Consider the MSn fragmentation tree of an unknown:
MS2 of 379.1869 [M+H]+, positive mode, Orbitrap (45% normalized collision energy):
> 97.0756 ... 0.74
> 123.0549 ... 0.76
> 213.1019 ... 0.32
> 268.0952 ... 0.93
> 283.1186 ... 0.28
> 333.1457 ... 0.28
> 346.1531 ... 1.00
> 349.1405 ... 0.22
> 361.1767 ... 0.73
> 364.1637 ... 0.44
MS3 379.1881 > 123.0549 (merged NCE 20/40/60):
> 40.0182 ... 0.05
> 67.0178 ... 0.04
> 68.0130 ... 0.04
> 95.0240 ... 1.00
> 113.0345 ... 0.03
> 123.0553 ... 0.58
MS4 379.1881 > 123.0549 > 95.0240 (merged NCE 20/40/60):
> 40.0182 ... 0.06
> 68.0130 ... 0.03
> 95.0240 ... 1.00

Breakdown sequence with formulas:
C20H23N6O2+ -(C14H16N4O)-> C6H7N2O+ -(C2H4)-> C4H3N2O+
FORMULA	C20H22N6O2
SMILES	CCn1nccc1C(=O)Nc1cc(-c2cc3c(OC)cccc3n2CC)[nH]n1
